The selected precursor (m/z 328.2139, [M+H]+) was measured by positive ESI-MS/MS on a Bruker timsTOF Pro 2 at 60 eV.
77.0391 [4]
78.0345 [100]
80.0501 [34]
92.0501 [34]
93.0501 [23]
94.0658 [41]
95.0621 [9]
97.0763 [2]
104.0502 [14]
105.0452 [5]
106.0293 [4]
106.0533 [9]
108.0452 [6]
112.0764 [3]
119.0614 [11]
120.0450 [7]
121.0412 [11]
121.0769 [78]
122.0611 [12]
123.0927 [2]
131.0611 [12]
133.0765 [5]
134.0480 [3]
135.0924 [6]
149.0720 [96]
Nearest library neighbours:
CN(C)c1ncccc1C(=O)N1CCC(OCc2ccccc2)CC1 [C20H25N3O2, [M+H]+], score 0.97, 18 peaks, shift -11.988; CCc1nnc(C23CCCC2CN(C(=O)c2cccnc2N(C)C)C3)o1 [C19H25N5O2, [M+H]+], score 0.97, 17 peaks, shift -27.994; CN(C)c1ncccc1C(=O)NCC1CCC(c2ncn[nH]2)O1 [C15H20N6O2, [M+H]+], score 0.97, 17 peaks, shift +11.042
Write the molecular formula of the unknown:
C18H25N5O
Which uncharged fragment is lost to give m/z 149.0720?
C10H17N3
Structure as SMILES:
Cc1cc(C)n(CC2CCCN2C(=O)c2cccnc2N(C)C)n1
